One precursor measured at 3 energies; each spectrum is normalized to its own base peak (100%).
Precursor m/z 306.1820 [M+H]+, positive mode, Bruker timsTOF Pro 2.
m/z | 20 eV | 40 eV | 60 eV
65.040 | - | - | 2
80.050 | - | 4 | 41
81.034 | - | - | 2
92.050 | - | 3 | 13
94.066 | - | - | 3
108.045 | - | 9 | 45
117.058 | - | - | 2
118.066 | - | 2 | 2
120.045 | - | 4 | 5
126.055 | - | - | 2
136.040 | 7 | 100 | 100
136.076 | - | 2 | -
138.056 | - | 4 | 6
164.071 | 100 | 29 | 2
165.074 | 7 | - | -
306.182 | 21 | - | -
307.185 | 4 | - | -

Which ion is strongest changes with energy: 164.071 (C9H10NO2+) at the low end, 136.040 (C7H6NO2+) at the high end.
{"fragments": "164.071 C9H10NO2+, 136.040 C7H6NO2+, 108.045 C6H6NO+, 92.050 C6H6N+, 80.050 C5H6N+", "formula": "C16H23N3O3", "smiles": "CCOc1nc(C)ccc1C(=O)N1CC2OCCN(C)C2C1"}
